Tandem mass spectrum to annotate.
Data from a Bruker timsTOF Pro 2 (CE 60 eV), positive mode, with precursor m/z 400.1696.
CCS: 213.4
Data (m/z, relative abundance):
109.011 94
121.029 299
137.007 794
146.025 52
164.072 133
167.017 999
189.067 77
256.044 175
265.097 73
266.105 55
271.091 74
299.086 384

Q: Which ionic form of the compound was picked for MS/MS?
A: [M+H]+
Q: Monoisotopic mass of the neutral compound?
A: 399.1617
Q: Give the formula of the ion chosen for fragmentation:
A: C21H26N3O3S+
Q: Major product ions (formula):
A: 299.086 C16H15N2O2S+, 256.044 C14H10NO2S+, 167.017 C8H7O2S+, 137.007 C7H5OS+, 109.011 C6H5S+
Q: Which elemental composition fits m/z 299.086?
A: C16H15N2O2S+
Q: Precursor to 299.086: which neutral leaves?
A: C5H11NO
Q: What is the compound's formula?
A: C21H25N3O3S
Q: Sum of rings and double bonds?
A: 11
Q: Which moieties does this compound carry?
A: amide; tertiary amine; benzene ring; pyrrolidine; thiophene
Q: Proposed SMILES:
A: O=C(NCCN1CCCC1)c1ccc(NC(=O)c2cc3c(s2)CCOC3)cc1
